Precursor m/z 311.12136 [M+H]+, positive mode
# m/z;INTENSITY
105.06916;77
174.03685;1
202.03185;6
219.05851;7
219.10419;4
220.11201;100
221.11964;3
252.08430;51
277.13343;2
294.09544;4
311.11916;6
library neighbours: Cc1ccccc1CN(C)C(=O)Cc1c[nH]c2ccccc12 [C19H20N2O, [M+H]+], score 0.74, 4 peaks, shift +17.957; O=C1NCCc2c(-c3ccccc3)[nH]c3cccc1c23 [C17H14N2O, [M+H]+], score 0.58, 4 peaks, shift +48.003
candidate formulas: C18H18N2OS (+0.3 ppm), C10H20ClFN6S (-0.6 ppm), C8H16F2N8OS (+1.6 ppm), C10H22N4O3S2 (+2.4 ppm), C9H19ClN6O4 (-5.0 ppm); 20 CHNOPSFCl formulas within 5 ppm
formula: C18H18N2OS
precursor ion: C18H19N2OS+
fragments: 294.09544 C18H16NOS+, 252.08430 C16H14NS+, 220.11201 C16H14N+, 219.10419 C16H13N+, 219.05851 C11H11N2OS+, 202.03185 C11H8NOS+, 105.06916 C8H9+
smiles: c1(C)ccccc1Cn1cc(SCC(N)=O)c2ccccc21
name: 2-((1-(2-methylbenzyl)-1H-indol-3-yl)thio)acetamide
instrument: Orbitrap ID-X
collision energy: NCE 20%
